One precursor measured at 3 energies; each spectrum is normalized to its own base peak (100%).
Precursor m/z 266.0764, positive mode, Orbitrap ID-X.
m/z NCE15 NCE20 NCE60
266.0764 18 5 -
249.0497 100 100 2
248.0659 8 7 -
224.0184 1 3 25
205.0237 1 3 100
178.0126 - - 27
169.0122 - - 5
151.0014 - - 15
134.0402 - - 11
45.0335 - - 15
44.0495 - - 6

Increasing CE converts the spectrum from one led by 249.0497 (C12H10FN2OS+) to one led by 205.0237 (C10H6FN2S+).
What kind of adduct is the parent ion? [M+H]+
Formula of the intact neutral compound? C12H12FN3OS
Canonical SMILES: NCCNC(=O)c1ncsc1-c1cccc(F)c1
